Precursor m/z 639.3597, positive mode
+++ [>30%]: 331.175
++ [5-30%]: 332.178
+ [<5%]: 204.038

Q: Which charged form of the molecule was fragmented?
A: [2M+Na]+
Q: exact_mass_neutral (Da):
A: 308.1848
Q: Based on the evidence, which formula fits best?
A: C15H24N4O3
Q: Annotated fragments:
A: 331.175 C15H24N4NaO3+, 204.038 C7H7N3NaO3+
Q: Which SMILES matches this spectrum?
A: COC(=O)c1cc(NC(=O)N2CCC(C(C)C)CC2)nn1C
Q: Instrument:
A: Bruker timsTOF Pro 2
Q: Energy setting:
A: 40 eV
Q: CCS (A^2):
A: 271.8
